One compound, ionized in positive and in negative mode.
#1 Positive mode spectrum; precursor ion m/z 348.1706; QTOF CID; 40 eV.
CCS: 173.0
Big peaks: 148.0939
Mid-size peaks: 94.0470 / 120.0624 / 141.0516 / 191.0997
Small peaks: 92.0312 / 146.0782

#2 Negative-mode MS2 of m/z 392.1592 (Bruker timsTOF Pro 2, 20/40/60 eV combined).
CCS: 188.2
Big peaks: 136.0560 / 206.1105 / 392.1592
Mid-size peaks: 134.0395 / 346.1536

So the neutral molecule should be 347.1633 from 348.1706 as [M+H]+; 347.1610 from 392.1592 as [M+HCOO]-.
Deduce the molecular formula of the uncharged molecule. C16H21F4N3O. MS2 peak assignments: from the [M+H]+ precursor, 191.0997 C8H13F2N2O+; 148.0939 C7H12F2N+; 146.0782 C7H10F2N+; 120.0624 C5H8F2N+; 94.0470 C3H6F2N+. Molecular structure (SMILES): O=C(NCCc1ccc(F)cc1F)NC1CCN(CC(F)F)CC1.
